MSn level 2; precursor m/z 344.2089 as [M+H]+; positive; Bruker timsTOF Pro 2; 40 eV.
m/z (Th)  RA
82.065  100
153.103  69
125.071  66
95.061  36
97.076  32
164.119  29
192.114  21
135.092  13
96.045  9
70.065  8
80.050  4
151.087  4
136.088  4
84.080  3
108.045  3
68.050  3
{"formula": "C18H25N5O2", "diagnostic_ions": "70.065 = pyrrolinium (proline/pyrrolidine immonium)", "groups": "tertiary amine, pyridine, pyrrolidine", "smiles": "CN(C)Cc1cc(OC2CCN(Cc3nc(C4CC4)no3)C2)ccn1"}
